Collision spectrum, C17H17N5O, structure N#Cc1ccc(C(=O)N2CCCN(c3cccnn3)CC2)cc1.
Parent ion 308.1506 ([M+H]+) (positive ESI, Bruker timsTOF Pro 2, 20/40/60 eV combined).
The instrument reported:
308.151/1.00 = C17H18N5O+, 130.030/0.87 = C8H4NO+, 102.035/0.52 = C7H4N+, 136.088/0.11 = C7H10N3+, 108.056/0.09 = C5H6N3+, 187.087/0.06 = C11H11N2O+,
75.023/0.04 = C6H3+, 122.072/0.03 = C6H8N3+
